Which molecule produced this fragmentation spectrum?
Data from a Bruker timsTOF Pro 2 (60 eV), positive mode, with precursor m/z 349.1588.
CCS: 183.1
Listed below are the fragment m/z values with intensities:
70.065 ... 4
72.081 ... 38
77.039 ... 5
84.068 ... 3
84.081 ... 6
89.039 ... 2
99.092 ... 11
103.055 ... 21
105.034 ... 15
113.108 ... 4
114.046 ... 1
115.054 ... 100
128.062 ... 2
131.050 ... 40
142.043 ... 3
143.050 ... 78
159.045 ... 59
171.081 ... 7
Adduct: [M+H]+
Formula: C18H24N2O3S
Groups: tertiary amine; sulfonamide; benzene ring; piperazine
Smiles: S(=O)(=O)(c1ccc(OCC)c2ccccc12)N1CCN(CC)CC1
Name: 1-[(4-ethoxynaphthalen-1-yl)sulfonyl]-4-ethylpiperazine
